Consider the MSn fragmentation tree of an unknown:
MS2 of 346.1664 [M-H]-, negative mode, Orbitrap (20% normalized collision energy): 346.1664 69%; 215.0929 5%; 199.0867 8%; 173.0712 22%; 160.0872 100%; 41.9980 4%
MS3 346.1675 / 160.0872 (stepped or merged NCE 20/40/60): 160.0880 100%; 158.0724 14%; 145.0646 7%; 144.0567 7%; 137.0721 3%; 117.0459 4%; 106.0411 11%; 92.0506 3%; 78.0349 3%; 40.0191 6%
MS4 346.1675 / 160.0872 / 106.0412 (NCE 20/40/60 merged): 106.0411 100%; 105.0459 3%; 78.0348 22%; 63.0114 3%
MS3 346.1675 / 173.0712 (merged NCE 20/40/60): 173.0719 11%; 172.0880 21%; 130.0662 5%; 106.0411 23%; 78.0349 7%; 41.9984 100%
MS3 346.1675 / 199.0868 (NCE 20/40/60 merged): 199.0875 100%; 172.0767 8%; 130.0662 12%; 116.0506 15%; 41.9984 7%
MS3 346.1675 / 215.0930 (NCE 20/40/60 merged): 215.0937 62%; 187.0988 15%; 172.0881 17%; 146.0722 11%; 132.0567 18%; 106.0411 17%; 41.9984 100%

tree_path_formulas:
C20H20N5O-, minus C11H10N2O gives C9H10N3-, minus C4H6 gives C5H4N3-
C20H20N5O-, minus C10H11N3 gives C10H9N2O-
C20H20N5O-, minus C8H9N3 gives C12H11N2O-
C20H20N5O-, minus C9H9N gives C11H11N4O-
FORMULA	C20H21N5O
SMILES	c1c(CCCNC(=O)Cn2ccc3ccccc32)cnc2cc(C)nn12
